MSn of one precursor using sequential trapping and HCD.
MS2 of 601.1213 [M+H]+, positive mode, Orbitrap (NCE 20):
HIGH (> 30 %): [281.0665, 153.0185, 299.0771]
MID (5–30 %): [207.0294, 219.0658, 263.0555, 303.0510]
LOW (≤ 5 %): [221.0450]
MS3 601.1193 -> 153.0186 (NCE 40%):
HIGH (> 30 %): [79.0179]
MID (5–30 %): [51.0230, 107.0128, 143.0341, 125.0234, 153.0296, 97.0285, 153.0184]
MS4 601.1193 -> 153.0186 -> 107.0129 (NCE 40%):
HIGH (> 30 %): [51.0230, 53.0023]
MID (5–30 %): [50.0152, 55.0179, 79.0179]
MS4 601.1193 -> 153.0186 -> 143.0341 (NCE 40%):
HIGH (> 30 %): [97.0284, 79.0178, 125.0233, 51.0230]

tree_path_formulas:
C28H25O15+ -(C21H20O11)-> C7H5O4+ -(CH2O2)-> C6H3O2+
formula: C28H24O15
class: Flavonoids / Flavonoid glycosides
name: 2''-O-Galloylquercitrin
smiles: CC1OC(Oc2c(-c3ccc(O)c(O)c3)oc3cc(O)cc(O)c3c2=O)C(OC(=O)c2cc(O)c(O)c(O)c2)C(O)C1O
reported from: Persicaria lapathifolia, Persicaria thunbergii, Persicaria salicifolia, Persicaria pubescens and others
